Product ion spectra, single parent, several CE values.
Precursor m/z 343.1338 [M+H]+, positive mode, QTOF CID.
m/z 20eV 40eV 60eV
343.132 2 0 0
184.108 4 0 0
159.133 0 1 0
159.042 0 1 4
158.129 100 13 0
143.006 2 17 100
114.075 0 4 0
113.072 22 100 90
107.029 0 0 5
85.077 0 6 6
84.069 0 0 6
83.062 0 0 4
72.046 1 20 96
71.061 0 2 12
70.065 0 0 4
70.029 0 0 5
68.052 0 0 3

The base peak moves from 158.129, C7H16N3O+, at the lowest energy to 143.006, C7H5ClF+, at the highest.
{"formula": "C15H20ClFN4O2", "smiles": "CN(C)C(=O)N1CCN(C(=O)NCc2ccc(Cl)cc2F)CC1", "name": "N4-[(4-chloro-2-fluorophenyl)methyl]-N1,N1-dimethylpiperazine-1,4-dicarboxamide"}
